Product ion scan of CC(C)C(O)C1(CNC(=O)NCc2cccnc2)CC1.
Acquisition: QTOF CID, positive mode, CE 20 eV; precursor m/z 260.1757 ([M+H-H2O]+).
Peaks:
No., m/z, Intensität, Zuordnung
1, 67.0541, 5, C5H7+
2, 70.0653, 7, C4H8N+
3, 81.0698, 3, C6H9+
4, 92.0496, 4, C6H6N+
5, 109.1014, 59, C8H13+
6, 126.1281, 57, C8H16N+
7, 135.0558, 100, C7H7N2O+
8, 152.0822, 20, C7H10N3O+
9, 192.1134, 5, C10H14N3O+
10, 260.1760, 47, C15H22N3O+
Collision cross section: 162.6
